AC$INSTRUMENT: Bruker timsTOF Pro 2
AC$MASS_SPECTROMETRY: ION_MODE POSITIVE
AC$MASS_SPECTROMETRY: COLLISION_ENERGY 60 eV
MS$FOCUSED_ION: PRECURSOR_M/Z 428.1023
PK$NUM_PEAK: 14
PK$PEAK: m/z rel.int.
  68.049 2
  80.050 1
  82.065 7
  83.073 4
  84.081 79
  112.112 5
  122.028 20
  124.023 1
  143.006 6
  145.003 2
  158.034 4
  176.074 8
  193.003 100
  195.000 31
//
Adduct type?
[M+H]+
Which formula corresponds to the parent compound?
C16H21ClF3N3O3S
2D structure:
CCS(=O)(=O)N1CCC(NC(=O)NCc2ccc(C(F)(F)F)cc2Cl)CC1
